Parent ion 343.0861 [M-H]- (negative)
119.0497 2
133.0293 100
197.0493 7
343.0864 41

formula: C18H17ClN2O3
smiles: O=C(c1ccc(Cl)c(NC(=O)C2COc3ccccc32)c1)N(C)C
instrument: Bruker timsTOF Pro 2
collision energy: 20 eV
ccs: 183.2
